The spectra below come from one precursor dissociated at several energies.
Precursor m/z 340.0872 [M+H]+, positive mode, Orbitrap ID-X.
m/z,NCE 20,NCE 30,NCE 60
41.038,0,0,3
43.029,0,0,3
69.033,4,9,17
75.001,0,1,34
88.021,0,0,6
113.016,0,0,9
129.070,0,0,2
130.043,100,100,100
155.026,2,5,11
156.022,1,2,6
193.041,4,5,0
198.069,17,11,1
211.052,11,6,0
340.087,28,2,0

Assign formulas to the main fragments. 211.052 C11H12ClO2+, 198.069 C8H12N3OS+, 155.026 C8H8ClO+, 130.043 C4H8N3S+, 69.033 C4H5O+. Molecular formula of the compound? C15H18ClN3O2S. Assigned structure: CCc1nnc(NC(=O)CCCOc2ccc(Cl)cc2C)s1. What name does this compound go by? 4-(4-chloro-2-methylphenoxy)-N-(5-ethyl-1,3,4-thiadiazol-2-yl)butanamide.
